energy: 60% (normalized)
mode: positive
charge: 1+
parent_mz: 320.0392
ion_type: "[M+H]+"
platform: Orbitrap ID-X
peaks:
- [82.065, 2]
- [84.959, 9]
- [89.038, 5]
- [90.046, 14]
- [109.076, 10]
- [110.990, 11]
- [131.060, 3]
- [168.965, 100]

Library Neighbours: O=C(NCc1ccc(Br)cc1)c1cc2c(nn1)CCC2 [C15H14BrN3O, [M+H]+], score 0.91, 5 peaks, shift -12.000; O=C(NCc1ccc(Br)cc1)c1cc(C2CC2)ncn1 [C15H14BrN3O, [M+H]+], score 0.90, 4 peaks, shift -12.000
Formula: C14H14BrN3O
Precursor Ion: C14H15BrN3O+
Rdbe: 9
Smiles: c1cc(Br)ccc1CNC(=O)c1ncnc(C)c1C
Name: N-[(4-Bromophenyl)methyl]-5,6-dimethylpyrimidine-4-carboxamide
